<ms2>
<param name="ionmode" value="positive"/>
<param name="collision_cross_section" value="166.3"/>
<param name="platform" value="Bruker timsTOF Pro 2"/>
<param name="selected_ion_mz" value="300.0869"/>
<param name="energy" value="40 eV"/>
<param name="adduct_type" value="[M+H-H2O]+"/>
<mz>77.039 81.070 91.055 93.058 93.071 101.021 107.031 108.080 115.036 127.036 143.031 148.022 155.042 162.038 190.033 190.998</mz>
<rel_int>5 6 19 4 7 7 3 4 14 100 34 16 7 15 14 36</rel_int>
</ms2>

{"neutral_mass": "317.0897", "formula": "C14H17F2NO3S", "precursor_ion": "C14H16F2NO2S+", "fragments": "190.998 C7H5F2O2S+; 190.033 C7H9FNO2S+; 162.038 C6H9FNOS+; 127.036 C7H5F2+; 115.036 C6H5F2+; 91.055 C7H7+; 81.070 C6H9+; 77.039 C6H5+", "diagnostic_ions": "77.039 = phenyl", "groups": "sulfonamide; benzene ring; aryl fluoride", "smiles": "Cc1cc(F)c(S(=O)(=O)NCC2CC3CCC2O3)cc1F", "name": "2,5-difluoro-4-methyl-N-({7-oxabicyclo[2.2.1]heptan-2-yl}methyl)benzene-1-sulfonamide"}
